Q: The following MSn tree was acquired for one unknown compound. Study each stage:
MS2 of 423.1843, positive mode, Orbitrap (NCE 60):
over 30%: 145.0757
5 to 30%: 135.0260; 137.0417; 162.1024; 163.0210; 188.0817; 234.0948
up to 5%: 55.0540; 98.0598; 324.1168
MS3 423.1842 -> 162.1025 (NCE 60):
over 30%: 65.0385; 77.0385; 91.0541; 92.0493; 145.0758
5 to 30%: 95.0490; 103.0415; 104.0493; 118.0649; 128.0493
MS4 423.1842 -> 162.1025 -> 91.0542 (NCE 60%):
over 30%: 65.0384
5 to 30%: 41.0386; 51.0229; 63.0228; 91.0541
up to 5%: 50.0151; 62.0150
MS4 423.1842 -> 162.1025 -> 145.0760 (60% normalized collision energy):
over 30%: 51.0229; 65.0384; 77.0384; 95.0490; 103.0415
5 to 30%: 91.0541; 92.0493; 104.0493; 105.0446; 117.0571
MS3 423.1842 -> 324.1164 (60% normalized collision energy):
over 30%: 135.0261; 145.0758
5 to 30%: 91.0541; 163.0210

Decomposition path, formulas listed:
C23H27N4O2S+ -(C14H15NO2S)-> C9H12N3+ -(H3N)-> C9H9N2+
C23H27N4O2S+ -(C5H9NO)-> C18H18N3OS+
By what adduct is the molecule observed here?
[M+H]+
Give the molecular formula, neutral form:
C23H26N4O2S
Structure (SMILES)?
Cn1c(CNC(=O)C2CCc3sc(C(=O)N4CCCC4)cc3C2)nc2ccccc21
